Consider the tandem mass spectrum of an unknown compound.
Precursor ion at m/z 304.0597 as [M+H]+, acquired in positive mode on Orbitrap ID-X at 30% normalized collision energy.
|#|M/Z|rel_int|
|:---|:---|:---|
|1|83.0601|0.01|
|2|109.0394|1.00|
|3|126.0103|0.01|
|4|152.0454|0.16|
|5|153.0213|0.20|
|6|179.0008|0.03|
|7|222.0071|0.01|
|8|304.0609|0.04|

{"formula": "C13H10ClN5O2", "groups": "amide; benzene ring; pyrazole; aryl chloride", "smiles": "Cn1nccc1C(=O)Nc1nnc(-c2ccccc2Cl)o1"}
